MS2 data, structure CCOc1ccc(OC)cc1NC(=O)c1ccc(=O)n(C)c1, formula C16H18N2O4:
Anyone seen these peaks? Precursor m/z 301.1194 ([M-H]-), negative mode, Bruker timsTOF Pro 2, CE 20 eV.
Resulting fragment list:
[257.0561 59] = C13H9N2O4-, [258.0648 51] = C13H10N2O4-, [272.0823 26] = C14H12N2O4-, [273.0879 60] = C14H13N2O4-, [301.1182 100] = C16H17N2O4-
Ion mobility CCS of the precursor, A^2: 184.7
